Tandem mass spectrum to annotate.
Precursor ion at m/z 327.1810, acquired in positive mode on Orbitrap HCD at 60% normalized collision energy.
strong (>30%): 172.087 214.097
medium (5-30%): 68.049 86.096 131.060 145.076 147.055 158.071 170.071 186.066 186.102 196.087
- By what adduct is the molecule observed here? [M+H]+
- Anyone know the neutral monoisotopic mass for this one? 326.1743
- Give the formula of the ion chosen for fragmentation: C18H23N4O2+
- What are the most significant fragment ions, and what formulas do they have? 214.097 C12H12N3O+, 186.102 C11H12N3+, 172.087 C10H10N3+, 170.071 C10H8N3+, 158.071 C9H8N3+, 145.076 C9H9N2+, 131.060 C8H7N2+, 86.096 C5H12N+
- The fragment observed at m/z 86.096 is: C5H12N+
- Proposed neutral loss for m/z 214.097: C6H11NO
- What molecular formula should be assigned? C18H22N4O2
- Double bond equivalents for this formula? 10
- Groups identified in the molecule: amide; aniline nitrogen; benzene ring; piperidine; morpholine
- Can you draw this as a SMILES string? O=C(C1CN(c2cnc3ccccc3n2)CCO1)N1CCCCC1
- Which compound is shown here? 2-[2-(piperidine-1-carbonyl)morpholin-4-yl]quinoxaline
